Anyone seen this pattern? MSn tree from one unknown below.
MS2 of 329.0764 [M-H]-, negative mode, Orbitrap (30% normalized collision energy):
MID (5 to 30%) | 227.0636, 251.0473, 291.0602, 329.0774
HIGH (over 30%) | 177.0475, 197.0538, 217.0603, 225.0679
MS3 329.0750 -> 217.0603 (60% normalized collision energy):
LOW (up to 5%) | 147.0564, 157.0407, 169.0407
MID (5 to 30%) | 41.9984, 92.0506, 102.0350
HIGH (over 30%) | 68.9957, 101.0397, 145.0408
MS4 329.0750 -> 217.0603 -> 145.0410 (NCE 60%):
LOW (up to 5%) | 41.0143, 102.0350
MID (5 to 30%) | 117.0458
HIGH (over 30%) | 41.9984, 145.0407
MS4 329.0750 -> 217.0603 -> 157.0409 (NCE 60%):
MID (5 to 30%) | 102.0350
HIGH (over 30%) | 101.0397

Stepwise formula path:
C14H12F3N2O4- -(C5H4O3)-> C9H8F3N2O- -(CH3F3)-> C8H5N2O-
C14H12F3N2O4- -(C5H4O3)-> C9H8F3N2O- -(F3H3)-> C9H5N2O-
Q: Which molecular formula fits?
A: C14H13F3N2O4
Q: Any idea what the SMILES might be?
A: O=C(NCC(F)(F)F)c1ccccc1NC(=O)C1CC1C(=O)O
